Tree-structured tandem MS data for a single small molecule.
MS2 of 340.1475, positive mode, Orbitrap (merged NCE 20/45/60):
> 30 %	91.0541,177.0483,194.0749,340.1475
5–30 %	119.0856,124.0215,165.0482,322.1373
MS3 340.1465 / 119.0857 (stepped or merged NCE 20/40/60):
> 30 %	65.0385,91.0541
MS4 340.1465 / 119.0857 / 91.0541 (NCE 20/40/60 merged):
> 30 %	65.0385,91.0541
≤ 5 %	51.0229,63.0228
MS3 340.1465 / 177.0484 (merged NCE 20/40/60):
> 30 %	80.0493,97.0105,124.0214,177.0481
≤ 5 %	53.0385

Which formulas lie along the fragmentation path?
C19H22N3OS+, minus C10H11N3OS gives C9H11+, minus C2H4 gives C7H7+
C19H22N3OS+, minus C10H13NO gives C9H9N2S+
Adduct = [M+H]+
Formula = C19H21N3OS
Smiles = CCC(C(=O)NCCc1ncc(-c2cccs2)[nH]1)c1ccccc1
